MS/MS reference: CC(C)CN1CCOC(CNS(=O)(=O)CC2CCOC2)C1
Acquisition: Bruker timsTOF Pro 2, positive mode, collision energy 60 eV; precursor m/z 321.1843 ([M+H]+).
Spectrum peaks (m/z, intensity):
S, above 30% of base peak at m/z 100.0760 [C5H10NO+].
M, 5-30% at m/z 83.0497 [C5H7O+] 112.0763 [C6H10NO+] 70.0652 [C4H8N+] 86.0598 [C4H8NO+] 82.0663 [C5H8N+] 72.0814 [C4H10N+] 88.0762 [C4H10NO+] 72.0445 [C3H6NO+] 74.0599 [C3H8NO+] 86.0969 [C5H12N+] 112.1121 [C7H14N+].
CCS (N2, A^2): 178.2
